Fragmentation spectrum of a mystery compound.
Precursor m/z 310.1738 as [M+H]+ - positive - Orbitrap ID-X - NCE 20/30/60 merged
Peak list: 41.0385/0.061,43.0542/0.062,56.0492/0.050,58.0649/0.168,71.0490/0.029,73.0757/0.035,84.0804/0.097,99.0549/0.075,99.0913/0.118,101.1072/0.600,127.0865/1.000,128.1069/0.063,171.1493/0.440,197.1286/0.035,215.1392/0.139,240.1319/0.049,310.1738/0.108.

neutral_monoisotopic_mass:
309.1664
What's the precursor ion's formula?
C13H23F3N3O2+
What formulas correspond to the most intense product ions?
171.1493 C9H19N2O+, 127.0865 C6H11N2O+, 101.1072 C5H13N2+
Can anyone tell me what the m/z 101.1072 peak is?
C5H13N2+
Precursor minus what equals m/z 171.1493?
C4H4F3NO
Neutral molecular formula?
C13H22F3N3O2
Anyone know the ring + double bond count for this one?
3
Functional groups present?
amide; urea; trifluoromethyl
Elucidated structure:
C(C)(C)C(=O)N1CCCN(C(=O)NC(C)C(F)(F)F)CC1
